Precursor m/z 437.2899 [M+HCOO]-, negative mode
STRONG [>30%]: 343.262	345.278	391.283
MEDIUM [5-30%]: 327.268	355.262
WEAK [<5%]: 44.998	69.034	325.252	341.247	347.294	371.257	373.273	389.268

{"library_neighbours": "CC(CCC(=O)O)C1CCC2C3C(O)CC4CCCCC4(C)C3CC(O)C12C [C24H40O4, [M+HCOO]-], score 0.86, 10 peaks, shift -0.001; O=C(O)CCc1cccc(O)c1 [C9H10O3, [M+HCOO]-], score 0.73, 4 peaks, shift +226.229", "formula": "C24H40O4", "class": "Bile acids, alcohols and derivatives", "name": "Deoxycholic acid", "smiles": "CC(CCC(=O)O)C1CCC2C3CCC4CC(O)CCC4(C)C3CC(O)C12C", "instrument": "Orbitrap ID-X", "collision_energy": "NCE 60%"}
